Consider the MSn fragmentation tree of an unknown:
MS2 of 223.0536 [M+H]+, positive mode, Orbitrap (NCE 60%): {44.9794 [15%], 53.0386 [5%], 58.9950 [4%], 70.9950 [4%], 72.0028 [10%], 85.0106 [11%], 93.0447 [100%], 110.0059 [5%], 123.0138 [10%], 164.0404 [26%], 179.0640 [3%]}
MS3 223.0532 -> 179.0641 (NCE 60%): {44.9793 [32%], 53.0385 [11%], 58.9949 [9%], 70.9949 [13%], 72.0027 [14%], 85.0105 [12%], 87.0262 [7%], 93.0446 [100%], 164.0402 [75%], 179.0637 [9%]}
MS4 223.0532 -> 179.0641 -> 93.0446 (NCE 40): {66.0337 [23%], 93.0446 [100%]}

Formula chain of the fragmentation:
C10H11N2O2S+ -(CO2)-> C9H11N2S+
Question: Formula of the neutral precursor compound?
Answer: C10H10N2O2S
Question: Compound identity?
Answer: 4-ethyl-2-(1H-pyrrol-1-yl)-1,3-thiazole-5-carboxylic acid
Question: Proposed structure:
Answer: CCc1nc(-n2cccc2)sc1C(=O)O
